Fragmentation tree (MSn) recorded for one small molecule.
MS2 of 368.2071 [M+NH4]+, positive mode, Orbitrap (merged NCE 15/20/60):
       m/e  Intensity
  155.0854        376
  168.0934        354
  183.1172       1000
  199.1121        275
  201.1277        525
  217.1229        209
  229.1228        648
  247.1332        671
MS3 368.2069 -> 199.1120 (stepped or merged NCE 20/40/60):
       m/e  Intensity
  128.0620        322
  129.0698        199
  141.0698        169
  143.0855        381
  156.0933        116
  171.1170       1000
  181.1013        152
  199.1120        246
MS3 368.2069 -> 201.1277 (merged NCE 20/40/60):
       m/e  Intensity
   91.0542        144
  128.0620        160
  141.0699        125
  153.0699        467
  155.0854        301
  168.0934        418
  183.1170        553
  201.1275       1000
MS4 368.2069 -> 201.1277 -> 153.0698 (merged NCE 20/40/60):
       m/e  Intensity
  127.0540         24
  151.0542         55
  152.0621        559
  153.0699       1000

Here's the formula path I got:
C19H30NO6+ -(C5H15NO5)-> C14H15O+
C19H30NO6+ -(C5H13NO5)-> C14H17O+ -(C2H8O)-> C12H9+
Formula	C19H26O6
Class	Prenol lipids / Terpene lactones
Np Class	Terpenoids / Sesquiterpenoids / Germacrane sesquiterpenoids
Smiles	C=C(C)C(=O)OC1CC(CO)CCCC(CO)=CC2OC(=O)C(=C)C21
Reported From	Sigesbeckia orientalis, Parkinsonia aculeata
